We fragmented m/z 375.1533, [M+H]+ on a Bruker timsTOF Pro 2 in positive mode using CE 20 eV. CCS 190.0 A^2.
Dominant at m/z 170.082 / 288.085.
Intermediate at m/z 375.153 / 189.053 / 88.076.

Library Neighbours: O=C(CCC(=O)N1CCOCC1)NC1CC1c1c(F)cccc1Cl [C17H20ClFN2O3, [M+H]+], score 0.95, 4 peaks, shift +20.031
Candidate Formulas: C17H21F3N2O4 (+1.8 ppm), C15H26F4N2S2 (-3.6 ppm), C11H22F3N6O3P (+4.6 ppm), C11H20FN10O2P (-8.6 ppm); 101 CHNOPSFCl formulas within 10 ppm
Formula: C17H21F3N2O4
Fragments: 288.085 C13H13F3NO3+; 189.053 C9H8F3O+; 88.076 C4H10NO+
Groups: amide; benzene ring; morpholine; trifluoromethyl
Smiles: FC(F)(F)COc1cccc(CNC(=O)CCC(=O)N2CCOCC2)c1
